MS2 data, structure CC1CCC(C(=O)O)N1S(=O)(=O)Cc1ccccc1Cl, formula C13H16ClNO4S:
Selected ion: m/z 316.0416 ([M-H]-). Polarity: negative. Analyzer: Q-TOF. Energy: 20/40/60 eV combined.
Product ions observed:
tall at m/z 128.071; 316.042.
medium at m/z 125.016; 188.978; 236.085.
short at m/z 79.958.
